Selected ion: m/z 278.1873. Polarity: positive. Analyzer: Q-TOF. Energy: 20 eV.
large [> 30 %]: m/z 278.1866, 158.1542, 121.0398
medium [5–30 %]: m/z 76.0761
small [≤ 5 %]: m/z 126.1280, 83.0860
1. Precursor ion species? [M+H]+
2. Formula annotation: C15H23N3O2
3. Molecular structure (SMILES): COCCN(C(=O)Nc1cccnc1)C1CCCC1C
